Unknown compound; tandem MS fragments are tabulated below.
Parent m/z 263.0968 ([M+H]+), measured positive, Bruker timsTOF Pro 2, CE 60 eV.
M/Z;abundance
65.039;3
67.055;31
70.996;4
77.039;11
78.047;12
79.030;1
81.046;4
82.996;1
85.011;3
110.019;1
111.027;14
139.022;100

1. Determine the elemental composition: C12H14N4OS
2. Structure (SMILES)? n1ccc(N)nc1CNC(=O)c1cc(C)c(C)s1
